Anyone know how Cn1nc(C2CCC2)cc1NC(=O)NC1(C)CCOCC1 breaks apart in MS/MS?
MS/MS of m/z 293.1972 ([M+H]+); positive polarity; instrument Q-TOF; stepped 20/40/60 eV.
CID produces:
{"mz": [80.0502,83.0608,95.0610,107.0609,109.0639,124.0874,150.0667,152.1186,178.0980,293.1978], "rel": [0.05,0.04,0.03,0.03,0.06,1.00,0.34,0.67,0.69,0.38], "label": ["C5H6N+","C4H7N2+","C5H7N2+","C6H7N2+","C7H9O+","C6H10N3+","C7H8N3O+","C8H14N3+","C9H12N3O+","C15H25N4O2+"]}
